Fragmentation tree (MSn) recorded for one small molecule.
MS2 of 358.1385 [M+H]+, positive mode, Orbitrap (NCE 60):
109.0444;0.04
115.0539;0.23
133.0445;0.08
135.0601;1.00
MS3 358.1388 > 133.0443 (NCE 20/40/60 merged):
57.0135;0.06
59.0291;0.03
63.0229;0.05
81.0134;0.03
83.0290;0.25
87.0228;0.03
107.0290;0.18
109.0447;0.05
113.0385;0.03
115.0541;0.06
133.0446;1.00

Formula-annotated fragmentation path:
C19H21FN3OS+ -(C10H15N3OS)-> C9H6F+
What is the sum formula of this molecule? C19H20FN3OS. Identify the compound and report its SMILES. O=C(N1CC2CN(c3nccs3)CC2C1)C1(c2ccc(F)cc2)CC1.
